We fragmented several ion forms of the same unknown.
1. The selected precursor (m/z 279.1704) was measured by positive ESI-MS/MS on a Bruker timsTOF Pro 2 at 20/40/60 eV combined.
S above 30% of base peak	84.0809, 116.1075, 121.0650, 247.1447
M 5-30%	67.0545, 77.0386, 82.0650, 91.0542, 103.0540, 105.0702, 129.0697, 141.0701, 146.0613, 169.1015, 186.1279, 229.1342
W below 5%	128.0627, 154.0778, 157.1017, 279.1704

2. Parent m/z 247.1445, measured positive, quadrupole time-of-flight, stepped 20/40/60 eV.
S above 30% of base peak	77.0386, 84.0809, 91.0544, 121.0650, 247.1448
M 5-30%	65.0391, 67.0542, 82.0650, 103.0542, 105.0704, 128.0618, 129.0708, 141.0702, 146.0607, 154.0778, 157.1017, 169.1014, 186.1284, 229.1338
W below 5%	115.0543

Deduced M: 278.1631 from 279.1704 as [M+H]+; 278.1634 from 247.1445 as [M+H-CH3OH]+.
Question: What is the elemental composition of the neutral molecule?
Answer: C15H22N2O3
Question: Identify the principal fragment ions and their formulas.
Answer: from the [M+H-CH3OH]+ precursor, 121.0650 C8H9O+, 91.0544 C7H7+, 84.0809 C5H10N+, 77.0386 C6H5+, 67.0542 C5H7+
Question: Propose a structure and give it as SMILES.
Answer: c1c(CO)cccc1CNC(=O)NCC1(OC)CCC1
Question: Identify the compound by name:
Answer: 1-{[3-(hydroxymethyl)phenyl]methyl}-3-[(1-methoxycyclobutyl)methyl]urea
